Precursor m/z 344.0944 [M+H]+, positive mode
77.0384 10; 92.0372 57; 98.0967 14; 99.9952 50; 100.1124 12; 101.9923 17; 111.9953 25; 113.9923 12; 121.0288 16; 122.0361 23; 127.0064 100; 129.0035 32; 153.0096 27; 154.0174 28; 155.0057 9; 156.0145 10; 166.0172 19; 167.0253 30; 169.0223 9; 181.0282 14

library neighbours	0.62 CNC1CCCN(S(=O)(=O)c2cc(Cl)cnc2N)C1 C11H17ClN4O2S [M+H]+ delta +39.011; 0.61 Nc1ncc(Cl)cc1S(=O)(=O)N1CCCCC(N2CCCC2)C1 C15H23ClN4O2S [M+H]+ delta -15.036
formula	C13H18ClN5O2S
fragments	166.0172 C7H5ClN3+; 154.0174 C6H5ClN3+; 98.0967 C6H12N+
smiles	O=S(=O)(NCc1nnc2ccc(Cl)cn12)N1CCCCCC1
name	N-({6-chloro-[1,2,4]triazolo[4,3-a]pyridin-3-yl}methyl)azepane-1-sulfonamide
instrument	Bruker timsTOF Pro 2
collision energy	60 eV
ccs	175.4
